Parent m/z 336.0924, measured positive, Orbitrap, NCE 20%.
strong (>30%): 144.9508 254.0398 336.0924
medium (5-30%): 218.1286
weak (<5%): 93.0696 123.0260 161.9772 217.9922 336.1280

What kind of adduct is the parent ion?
[M+H]+
Monoisotopic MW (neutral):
335.0859
Top-ranked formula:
C16H18ClN3OS
Best-matching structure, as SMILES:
Cc1cnn(C2CC3CCC(C2)N3C(=O)c2ccc(Cl)s2)c1
